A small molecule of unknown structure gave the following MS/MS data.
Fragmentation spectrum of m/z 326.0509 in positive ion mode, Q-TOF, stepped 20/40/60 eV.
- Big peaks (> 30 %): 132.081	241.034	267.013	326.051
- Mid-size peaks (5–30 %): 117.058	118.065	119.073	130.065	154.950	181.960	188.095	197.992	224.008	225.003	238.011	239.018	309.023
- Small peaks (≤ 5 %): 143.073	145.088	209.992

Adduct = [M+H]+
Fragments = 309.023 C13H14BrN2O2+, 267.013 C11H12BrN2O+, 241.034 C10H14BrN2+, 197.992 C8H9BrN+, 132.081 C9H10N+
Neutral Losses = H3N (ammonia) to 309.023
Formula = C13H16BrN3O2
Rdbe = 7
Groups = amide; aniline nitrogen; benzene ring; piperazine; aryl bromide
Name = 3-[4-(3-bromophenyl)piperazin-1-yl]-3-oxopropanamide
Smiles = NC(=O)CC(=O)N1CCN(c2cccc(Br)c2)CC1
